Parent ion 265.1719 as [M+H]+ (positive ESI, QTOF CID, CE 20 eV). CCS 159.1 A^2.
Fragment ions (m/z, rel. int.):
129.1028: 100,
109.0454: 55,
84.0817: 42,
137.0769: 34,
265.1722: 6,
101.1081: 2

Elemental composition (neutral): C15H21FN2O. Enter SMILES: CCC(NC1CCCCNC1=O)c1ccccc1F.
